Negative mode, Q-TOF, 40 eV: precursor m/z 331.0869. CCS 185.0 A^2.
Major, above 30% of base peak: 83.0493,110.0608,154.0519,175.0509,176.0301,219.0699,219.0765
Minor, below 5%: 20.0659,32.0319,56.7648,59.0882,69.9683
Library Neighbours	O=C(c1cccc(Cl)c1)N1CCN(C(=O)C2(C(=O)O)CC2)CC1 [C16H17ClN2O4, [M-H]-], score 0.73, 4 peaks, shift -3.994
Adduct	[M-H]-
Candidate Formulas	C15H16N4O3S (-0.4 ppm), C12H23ClFO5P (-4.2 ppm), C18H12N4O3 (+9.7 ppm); 78 CHNOPSFCl formulas within 10 ppm
Formula	C15H16N4O3S
Fragments	219.0699 C10H11N4S-, 176.0301 C8H6N3S-, 110.0608 C6H8NO-
Groups	carboxylic acid; amide; piperazine; thiophene; pyrimidine
Smiles	O=C(O)C1CC1C(=O)N1CCN(c2ncnc3sccc23)CC1
